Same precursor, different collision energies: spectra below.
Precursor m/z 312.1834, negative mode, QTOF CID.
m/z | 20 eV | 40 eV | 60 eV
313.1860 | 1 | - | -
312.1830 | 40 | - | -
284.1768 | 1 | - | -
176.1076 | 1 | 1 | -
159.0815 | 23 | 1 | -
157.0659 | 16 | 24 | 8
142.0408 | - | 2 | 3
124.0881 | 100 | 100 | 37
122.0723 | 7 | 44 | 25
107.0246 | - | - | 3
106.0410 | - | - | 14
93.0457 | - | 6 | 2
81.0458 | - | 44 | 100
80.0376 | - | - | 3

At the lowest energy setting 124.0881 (C6H10N3-) is the base peak; at the highest, 81.0458 (C4H5N2-) is.
Adduct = [M-H]-
Formula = C17H23N5O
Smiles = C(Cc1ccc(C)cc1C)C(=O)NC1CNCC1n1ccnn1
